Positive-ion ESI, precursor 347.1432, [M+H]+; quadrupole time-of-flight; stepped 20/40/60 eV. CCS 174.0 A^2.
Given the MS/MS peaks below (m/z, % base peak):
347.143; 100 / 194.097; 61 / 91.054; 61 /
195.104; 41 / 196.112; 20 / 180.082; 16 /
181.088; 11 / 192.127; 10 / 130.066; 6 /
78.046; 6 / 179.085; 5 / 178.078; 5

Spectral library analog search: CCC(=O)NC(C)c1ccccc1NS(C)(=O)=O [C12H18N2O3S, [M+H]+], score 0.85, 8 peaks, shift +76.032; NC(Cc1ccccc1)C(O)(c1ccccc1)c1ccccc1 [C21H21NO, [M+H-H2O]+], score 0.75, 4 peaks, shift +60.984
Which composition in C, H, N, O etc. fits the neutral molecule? C18H22N2O3S
Which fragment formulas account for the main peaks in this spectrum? 192.127 C11H16N2O+; 130.066 C9H8N+; 91.054 C7H7+; 78.046 C6H6+
Elucidated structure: O=S(=O)(Cc1ccccc1)Nc1cccc(CN2CCOCC2)c1
